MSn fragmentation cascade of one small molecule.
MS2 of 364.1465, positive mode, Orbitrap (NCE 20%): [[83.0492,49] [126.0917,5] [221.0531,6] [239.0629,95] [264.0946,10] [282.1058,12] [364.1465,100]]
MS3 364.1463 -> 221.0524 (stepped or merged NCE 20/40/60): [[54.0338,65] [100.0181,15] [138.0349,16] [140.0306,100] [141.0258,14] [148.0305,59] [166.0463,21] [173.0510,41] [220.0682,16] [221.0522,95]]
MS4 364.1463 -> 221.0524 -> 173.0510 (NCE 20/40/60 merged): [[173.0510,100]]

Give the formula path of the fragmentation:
C18H20F2N3O3+ -(C7H13NO2)-> C11H7F2N2O+ -(CHFO)-> C10H6FN2+
Name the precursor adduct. [M+H]+
What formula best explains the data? C18H19F2N3O3
Output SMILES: Cc1cn(-c2c(F)cccc2F)nc1C(=O)N1CCOCC12CCOC2
